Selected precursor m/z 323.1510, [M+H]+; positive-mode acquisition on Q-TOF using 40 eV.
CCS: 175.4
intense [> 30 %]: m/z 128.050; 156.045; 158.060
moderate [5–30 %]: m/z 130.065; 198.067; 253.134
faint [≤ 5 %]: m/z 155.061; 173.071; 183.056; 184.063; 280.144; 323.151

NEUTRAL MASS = 322.1430
PRECURSOR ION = C18H19N4O2+
FRAGMENTS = 253.134 C16H17N2O+, 158.060 C10H8NO+, 156.045 C10H6NO+, 130.065 C9H8N+, 128.050 C9H6N+
FORMULA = C18H18N4O2
RDBE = 12
GROUPS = amide, benzene ring, pyridine
SMILES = c1cnc2cccc(C(=O)N3CCCCCC3c3ncon3)c2c1
